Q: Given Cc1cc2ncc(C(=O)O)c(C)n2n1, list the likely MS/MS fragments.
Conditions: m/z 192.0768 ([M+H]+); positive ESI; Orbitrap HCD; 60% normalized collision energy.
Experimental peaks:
mass       Abundance
=====================
42.0336    44.6
54.0335    61.8
66.0334    85.6
67.0175    37.6
68.0491    100.0
78.0334    84.7
81.0443    79.9
85.0280    34.4
92.0490    37.4
94.0283    52.5
105.0443   49.8
108.0552   66.7
119.0599   97.4
146.0709   62.0
159.0422   49.0
177.0529   43.7
